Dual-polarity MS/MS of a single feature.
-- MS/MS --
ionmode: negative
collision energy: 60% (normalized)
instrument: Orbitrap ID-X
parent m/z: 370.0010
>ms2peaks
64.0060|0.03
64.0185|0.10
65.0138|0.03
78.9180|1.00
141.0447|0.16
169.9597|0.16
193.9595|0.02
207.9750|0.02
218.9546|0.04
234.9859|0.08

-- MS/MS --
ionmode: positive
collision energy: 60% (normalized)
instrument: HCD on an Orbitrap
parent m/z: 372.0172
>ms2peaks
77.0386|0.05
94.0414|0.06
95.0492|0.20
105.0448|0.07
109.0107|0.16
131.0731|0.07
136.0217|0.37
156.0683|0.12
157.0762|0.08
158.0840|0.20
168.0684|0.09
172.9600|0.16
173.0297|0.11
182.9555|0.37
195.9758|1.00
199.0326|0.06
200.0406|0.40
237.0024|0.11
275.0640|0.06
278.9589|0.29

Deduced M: 371.0083 from 370.0010 as [M-H]-, 371.0099 from 372.0172 as [M+H]+.
Formula: C17H14BrN3S. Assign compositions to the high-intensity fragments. from the [M+H]+ precursor, 278.9589 C11H8BrN2S+, 200.0406 C11H8N2S+, 158.0840 C10H10N2+, 156.0683 C10H8N2+, 136.0217 C7H6NS+. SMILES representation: Cc1c(C(=S)Nc2ccccc2)cnn1-c1ccc(Br)cc1.
